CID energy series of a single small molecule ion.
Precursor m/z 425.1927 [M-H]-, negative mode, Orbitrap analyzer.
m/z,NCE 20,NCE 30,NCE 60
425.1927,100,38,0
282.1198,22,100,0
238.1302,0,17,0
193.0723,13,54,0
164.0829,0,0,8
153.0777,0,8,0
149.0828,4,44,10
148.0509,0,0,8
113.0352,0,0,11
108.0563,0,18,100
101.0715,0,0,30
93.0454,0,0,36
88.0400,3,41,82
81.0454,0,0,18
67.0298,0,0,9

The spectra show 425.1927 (C21H25N6O4-) as the strongest signal at low energy, with 108.0563 (C5H6N3-) taking its place at high energy.
{"fragments": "282.1198 C11H16N5O4-, 238.1302 C10H16N5O2-, 193.0723 C8H9N4O2-, 149.0828 C7H9N4-, 113.0352 C4H5N2O2-, 108.0563 C5H6N3-, 101.0715 C4H9N2O-, 93.0454 C5H5N2-", "formula": "C21H26N6O4", "smiles": "Cc1[nH]c2ccccc2c1CC(NC(=O)C(N)Cc1cnc[nH]1)C(=O)NC(C)C(=O)O", "name": "His-[D-2-ME-Trp]-Ala"}
